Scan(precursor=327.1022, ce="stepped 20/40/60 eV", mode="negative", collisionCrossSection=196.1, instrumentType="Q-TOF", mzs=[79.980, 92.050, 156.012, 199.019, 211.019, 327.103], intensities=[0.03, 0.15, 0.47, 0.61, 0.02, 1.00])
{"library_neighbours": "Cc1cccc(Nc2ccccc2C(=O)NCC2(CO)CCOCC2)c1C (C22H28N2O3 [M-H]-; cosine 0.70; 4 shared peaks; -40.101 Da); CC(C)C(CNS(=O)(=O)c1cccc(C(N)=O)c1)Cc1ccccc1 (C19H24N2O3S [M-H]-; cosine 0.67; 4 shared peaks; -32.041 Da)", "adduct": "[M-H]-", "neutral_mass": "328.1093", "candidate_formulas": "C14H20N2O5S (+0.6 ppm), C12H22F2N2O2S2 (+1.2 ppm), C14H18ClFN4O2 (-2.3 ppm), C14H17FN2O6 (+7.4 ppm); 70 CHNOPSFCl formulas within 10 ppm", "formula": "C14H20N2O5S", "smiles": "CC(C)CC(CNC(=O)c1ccc(S(N)(=O)=O)cc1)C(=O)O"}
